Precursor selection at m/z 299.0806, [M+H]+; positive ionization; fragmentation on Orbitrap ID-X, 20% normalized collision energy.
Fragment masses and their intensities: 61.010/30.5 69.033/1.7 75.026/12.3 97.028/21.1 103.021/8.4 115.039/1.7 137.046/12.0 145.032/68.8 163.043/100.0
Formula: C11H14N4O4S
Canonical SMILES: CSCC1OC(n2cnc3c(=O)nc[nH]c32)C(O)C1O
Molecule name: 5'-Methylthioinosine
